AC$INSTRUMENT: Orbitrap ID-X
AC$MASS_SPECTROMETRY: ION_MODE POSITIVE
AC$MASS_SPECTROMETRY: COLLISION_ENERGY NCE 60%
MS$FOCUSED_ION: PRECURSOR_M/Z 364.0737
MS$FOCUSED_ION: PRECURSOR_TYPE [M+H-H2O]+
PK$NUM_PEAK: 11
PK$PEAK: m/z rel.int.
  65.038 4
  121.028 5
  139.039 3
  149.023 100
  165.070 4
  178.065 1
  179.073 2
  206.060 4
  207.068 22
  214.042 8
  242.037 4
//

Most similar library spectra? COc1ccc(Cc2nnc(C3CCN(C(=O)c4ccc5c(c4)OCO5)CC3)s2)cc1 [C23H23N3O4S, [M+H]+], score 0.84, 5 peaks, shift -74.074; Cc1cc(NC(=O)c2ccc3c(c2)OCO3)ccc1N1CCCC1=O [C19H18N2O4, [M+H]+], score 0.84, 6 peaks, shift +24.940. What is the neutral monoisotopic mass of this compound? 381.0768. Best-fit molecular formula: C21H16ClNO4. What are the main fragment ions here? 214.042 C13H9ClN+; 207.068 C14H9NO+; 149.023 C8H5O3+. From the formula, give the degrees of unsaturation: 14. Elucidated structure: O=C(Nc1ccc(Cl)cc1C(O)c1ccccc1)c1ccc2c(c1)OCO2.
